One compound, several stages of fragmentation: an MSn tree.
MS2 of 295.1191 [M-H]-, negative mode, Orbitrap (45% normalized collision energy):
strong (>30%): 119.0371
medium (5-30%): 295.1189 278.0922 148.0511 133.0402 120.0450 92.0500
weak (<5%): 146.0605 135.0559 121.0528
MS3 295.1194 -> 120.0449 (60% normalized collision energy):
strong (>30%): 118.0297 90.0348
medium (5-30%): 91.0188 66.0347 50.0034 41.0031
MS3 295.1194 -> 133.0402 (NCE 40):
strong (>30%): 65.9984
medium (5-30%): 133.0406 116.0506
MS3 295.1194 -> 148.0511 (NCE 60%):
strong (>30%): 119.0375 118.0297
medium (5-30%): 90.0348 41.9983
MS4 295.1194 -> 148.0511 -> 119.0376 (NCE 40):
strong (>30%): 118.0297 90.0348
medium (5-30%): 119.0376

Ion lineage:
C16H15N4O2- -(C9H9N3O)-> C7H6NO-
C16H15N4O2- -(C9H10N2O)-> C7H5N2O-
C16H15N4O2- -(C9H9NO)-> C7H6N3O- -(HN2)-> C7H5NO-
FORMULA: C16H16N4O2
SMILES: N(=Nc1ccc2c(c1)CCC(=O)N2)c1cc(C)c(O)cc1N
